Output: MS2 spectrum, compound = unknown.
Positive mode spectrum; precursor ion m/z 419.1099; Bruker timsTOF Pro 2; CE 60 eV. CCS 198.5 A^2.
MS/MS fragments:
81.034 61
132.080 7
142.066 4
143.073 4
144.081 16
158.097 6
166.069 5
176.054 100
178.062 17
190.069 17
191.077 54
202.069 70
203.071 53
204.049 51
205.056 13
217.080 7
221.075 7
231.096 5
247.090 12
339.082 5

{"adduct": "[M+H]+", "formula": "C20H22N2O4S2", "smiles": "Cc1cc(C)c2c(C)c(C(=O)N(Cc3ccco3)C3CCS(=O)(=O)C3)sc2n1"}
